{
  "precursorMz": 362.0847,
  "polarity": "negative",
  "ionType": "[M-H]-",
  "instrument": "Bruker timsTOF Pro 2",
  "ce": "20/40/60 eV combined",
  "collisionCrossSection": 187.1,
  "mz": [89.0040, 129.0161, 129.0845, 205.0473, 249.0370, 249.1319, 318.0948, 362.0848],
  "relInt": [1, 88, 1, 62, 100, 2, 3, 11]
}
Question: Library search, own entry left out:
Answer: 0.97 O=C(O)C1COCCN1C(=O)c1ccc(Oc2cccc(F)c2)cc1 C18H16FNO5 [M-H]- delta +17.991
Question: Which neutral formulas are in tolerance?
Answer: C18H15F2NO5 (+0.4 ppm), C13H24ClF2NO2S2 (+4.1 ppm), C10H20ClF2N5O3S (-6.5 ppm), C10H18Cl2F3N7 (-9.1 ppm); 108 CHNOPSFCl formulas within 10 ppm
Question: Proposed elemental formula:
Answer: C18H15F2NO5
Question: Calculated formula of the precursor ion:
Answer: C18H14F2NO5-
Question: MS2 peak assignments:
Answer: 205.0473 C12H7F2O-; 129.0161 C6H3F2O-
Question: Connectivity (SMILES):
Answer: O=C(O)C1COCCN1C(=O)c1ccc(Oc2ccc(F)c(F)c2)cc1
